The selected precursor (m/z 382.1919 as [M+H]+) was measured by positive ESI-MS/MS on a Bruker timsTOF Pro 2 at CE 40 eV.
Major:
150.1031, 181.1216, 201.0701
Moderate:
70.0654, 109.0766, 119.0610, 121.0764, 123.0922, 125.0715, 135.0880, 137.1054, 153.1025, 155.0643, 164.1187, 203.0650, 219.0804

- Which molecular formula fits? C17H27N5O3S
- Molecule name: 4-[(3,5-diethyl-1-methyl-1H-pyrazol-4-yl)sulfonyl]-2-(1-ethyl-1H-pyrazol-4-yl)morpholine
- Top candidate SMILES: n1(C)nc(CC)c(S(=O)(=O)N2CCOC(c3cnn(CC)c3)C2)c1CC
